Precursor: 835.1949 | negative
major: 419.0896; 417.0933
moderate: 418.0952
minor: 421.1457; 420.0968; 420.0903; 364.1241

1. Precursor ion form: [2M-H]-
2. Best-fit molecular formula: C19H23BrN4O2
3. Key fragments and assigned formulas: 417.0933 C19H22BrN4O2-
4. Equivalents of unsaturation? 10
5. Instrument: Bruker timsTOF Pro 2
6. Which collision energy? 60 eV
